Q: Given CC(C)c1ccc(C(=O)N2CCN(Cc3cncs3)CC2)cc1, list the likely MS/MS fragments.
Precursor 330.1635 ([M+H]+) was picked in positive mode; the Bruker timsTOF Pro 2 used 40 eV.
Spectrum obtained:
91.0547 157 C7H7+
98.0061 27 C4H4NS+
117.0704 30 C9H9+
119.0858 98 C9H11+
132.0574 21
147.0809 999 C10H11O+
